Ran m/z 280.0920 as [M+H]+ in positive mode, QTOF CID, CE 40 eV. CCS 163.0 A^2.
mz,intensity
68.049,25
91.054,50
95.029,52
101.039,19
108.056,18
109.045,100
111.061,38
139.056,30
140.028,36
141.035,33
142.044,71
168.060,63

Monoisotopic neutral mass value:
279.0842
Which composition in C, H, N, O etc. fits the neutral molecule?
C13H14FN3OS
List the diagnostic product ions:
109.045 = fluorobenzyl
Rings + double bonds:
8
SMILES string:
Fc1cccc(OCCSc2nnc(C3CC3)[nH]2)c1
Structure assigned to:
3-cyclopropyl-5-{[2-(3-fluorophenoxy)ethyl]sulfanyl}-4H-1,2,4-triazole
